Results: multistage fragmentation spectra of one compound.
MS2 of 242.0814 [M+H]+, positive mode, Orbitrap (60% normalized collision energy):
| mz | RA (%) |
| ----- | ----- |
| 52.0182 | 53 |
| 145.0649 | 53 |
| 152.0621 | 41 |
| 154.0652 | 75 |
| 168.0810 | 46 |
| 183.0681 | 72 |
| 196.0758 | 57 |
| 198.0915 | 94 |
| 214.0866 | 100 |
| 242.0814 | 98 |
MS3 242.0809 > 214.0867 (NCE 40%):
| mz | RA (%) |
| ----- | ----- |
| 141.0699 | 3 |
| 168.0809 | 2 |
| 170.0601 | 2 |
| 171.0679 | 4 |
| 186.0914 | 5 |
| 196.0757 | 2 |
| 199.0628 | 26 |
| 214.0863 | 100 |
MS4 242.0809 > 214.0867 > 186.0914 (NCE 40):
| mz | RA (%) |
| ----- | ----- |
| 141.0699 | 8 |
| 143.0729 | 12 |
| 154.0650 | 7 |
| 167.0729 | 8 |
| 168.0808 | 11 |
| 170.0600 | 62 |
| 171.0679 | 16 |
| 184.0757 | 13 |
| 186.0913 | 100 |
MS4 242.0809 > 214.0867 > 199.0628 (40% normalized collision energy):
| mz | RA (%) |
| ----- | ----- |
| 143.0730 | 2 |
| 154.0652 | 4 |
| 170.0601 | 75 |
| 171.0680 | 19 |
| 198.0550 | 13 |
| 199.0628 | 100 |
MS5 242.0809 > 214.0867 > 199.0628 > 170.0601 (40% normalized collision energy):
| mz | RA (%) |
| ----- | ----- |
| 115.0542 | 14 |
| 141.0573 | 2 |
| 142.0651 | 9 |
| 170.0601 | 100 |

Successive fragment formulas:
C14H12NO3+ -(CO)-> C13H12NO2+ -(CO)-> C12H12NO+
C14H12NO3+ -(CO)-> C13H12NO2+ -(CH3)-> C12H9NO2+ -(CHO)-> C11H8NO+
Formula:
C14H11NO3
Candidate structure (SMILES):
c1cc(-c2cncc(C(=O)O)c2)cc2c1OCC2
